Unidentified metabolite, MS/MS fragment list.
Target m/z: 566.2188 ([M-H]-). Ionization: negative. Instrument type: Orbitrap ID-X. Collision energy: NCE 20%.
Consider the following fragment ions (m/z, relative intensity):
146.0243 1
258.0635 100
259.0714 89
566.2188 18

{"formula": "C32H30FN5O4", "groups": "lactam; imide; tertiary amine; aniline nitrogen; nitrile; benzene ring; piperazine", "smiles": "N#Cc1ccc(N2CCN(Cc3ccc(COc4cccc5c4CN(C4CCC(=O)NC4=O)C5=O)cc3)CC2)c(F)c1", "name": "Mezigdomide"}
